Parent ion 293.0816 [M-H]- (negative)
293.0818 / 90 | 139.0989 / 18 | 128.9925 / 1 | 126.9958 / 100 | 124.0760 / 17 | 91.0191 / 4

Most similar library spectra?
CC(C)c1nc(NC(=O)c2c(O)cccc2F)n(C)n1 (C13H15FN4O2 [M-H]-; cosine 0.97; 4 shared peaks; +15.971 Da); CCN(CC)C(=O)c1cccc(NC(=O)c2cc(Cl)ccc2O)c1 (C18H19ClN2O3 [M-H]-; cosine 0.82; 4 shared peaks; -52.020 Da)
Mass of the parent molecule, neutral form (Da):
294.0884
Formula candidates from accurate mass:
C13H15ClN4O2 (+1.8 ppm), C15H15FO5 (-5.0 ppm), C10H18F4O3S (-8.2 ppm), C16H11FN4O (-9.6 ppm), C14H18N2OS2 (+9.6 ppm); 48 CHNOPSFCl formulas within 10 ppm
Formula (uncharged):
C13H15ClN4O2
What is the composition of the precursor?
C13H14ClN4O2-
What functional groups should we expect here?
amide; phenol; benzene ring; aryl chloride
2D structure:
CC(C)c1nc(NC(=O)c2c(O)cccc2Cl)n(C)n1
MS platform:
Bruker timsTOF Pro 2
Energy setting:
20/40/60 eV combined
CCS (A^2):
170.2
